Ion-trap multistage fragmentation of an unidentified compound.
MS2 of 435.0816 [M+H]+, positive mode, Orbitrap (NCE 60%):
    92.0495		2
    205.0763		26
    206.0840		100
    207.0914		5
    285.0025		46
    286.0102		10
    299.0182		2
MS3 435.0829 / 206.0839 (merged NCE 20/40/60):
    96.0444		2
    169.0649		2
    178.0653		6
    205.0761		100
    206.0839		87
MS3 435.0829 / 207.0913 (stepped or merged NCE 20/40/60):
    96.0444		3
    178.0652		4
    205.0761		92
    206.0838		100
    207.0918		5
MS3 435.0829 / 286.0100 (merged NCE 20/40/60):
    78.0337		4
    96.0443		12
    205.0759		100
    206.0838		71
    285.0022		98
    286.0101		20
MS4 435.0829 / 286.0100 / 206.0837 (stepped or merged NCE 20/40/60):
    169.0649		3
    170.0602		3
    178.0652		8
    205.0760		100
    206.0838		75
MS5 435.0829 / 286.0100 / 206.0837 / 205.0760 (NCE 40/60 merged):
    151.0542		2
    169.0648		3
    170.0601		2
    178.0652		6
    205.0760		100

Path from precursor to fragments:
C22H20BrN4O+, minus C8H10BrN2O gives C14H10N2+
C22H20BrN4O+, minus C8H9BrN2O gives C14H11N2+
C22H20BrN4O+, minus C8H9N2O gives C14H11BrN2+, minus BrH gives C14H10N2+, minus H gives C14H9N2+
1. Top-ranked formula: C22H19BrN4O
2. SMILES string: O=C(CCc1c(-c2ccc(Br)cc2)nc2ccccn12)NCc1cccnc1
3. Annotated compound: 3-[2-(4-BROMOPHENYL)IMIDAZO[1,2-A]PYRIDIN-3-YL]-N-[(PYRIDIN-3-YL)METHYL]PROPANAMIDE
